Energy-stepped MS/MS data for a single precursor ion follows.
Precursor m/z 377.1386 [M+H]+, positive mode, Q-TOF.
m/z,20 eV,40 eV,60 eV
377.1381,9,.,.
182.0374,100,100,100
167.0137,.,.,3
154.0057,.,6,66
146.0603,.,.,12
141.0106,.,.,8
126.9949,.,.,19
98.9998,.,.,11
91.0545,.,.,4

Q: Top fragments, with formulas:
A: 182.0374 C9H9ClNO+; 154.0057 C7H5ClNO+; 146.0603 C9H8NO+; 126.9949 C6H4ClO+; 98.9998 C5H4Cl+
Q: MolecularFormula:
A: C18H21ClN4O3
Q: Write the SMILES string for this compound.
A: C1(NC(=O)CN2CCOc3ccc(Cl)cc32)(c2noc(C)n2)CCCC1
